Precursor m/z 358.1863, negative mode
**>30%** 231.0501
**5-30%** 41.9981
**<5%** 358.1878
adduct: [M-H]-
formula: C16H24F3N5O
precursor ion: C16H23F3N5O-
fragments: 231.0501 C8H6F3N4O-; 41.9981 CNO-
smiles: CC1(C)CCCN(C(=O)NCCNc2nccc(C(F)(F)F)n2)CC1
name: 4,4-dimethyl-N-(2-{[4-(trifluoromethyl)pyrimidin-2-yl]amino}ethyl)azepane-1-carboxamide
instrument: Orbitrap ID-X
collision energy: NCE 20
